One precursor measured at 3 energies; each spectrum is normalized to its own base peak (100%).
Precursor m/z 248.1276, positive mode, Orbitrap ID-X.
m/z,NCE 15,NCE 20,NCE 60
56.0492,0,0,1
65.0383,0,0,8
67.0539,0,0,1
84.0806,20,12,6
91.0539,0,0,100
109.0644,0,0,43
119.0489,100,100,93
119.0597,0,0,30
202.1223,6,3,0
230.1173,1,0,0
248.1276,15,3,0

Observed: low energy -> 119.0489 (C8H7O+) base peak; high energy -> 91.0539 (C7H7+) base peak.
{"adduct": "[M+H]+", "fragments": "119.0489 C8H7O+, 91.0539 C7H7+, 84.0806 C5H10N+", "formula": "C14H17NO3", "name": "1-(4-METHYLBENZOYL)PIPERIDINE-2-CARBOXYLIC ACID", "smiles": "Cc1ccc(C(=O)N2CCCCC2C(=O)O)cc1"}
